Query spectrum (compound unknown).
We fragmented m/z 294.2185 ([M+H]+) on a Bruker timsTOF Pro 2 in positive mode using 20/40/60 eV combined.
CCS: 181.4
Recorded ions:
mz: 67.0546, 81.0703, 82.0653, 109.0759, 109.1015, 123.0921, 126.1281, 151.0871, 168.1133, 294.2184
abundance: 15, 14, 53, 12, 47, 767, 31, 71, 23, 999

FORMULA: C16H27N3O2
GROUPS: amide, pyrazole
SMILES: Cc1nn(C)c(C)c1CC(=O)NC1CC(C)(C)OC1(C)C
